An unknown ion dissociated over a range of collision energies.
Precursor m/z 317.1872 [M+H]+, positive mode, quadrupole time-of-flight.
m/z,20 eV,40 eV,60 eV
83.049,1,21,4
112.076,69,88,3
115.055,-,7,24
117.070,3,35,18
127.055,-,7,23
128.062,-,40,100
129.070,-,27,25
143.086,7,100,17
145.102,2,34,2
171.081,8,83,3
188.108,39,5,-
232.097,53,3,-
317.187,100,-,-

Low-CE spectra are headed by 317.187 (C18H25N2O3+); high-CE spectra are headed by 128.062 (C10H8+).
1. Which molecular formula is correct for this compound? C18H24N2O3
2. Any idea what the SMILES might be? CC1CCN(C(=O)N2CCC(c3ccccc3C(=O)O)CC2)C1
